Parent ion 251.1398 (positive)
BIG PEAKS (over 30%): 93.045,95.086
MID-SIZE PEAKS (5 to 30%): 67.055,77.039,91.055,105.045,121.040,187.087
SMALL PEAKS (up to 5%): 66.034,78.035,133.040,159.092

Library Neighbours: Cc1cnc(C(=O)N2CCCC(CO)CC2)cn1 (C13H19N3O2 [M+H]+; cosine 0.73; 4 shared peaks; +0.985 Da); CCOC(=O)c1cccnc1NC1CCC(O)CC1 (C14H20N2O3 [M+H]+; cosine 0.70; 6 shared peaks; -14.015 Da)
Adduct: [M+H]+
Neutral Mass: 250.1317
Candidate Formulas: C13H18N2O3 (+3.1 ppm), C11H23O4P (-3.5 ppm), C12H23ClO3 (-4.2 ppm), C8H19ClN6O (+6.5 ppm); 9 CHNOPSFCl formulas within 10 ppm
Formula: C13H18N2O3
Fragments: 187.087 C11H11N2O+, 121.040 C6H5N2O+, 105.045 C6H5N2+, 95.086 C7H11+, 93.045 C5H5N2+, 91.055 C7H7+, 77.039 C6H5+, 67.055 C5H7+
Smiles: O=C(O)c1cccc(NCC2(CCO)CCC2)n1
Instrument: Bruker timsTOF Pro 2
Collision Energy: 40 eV
Ccs: 156.2
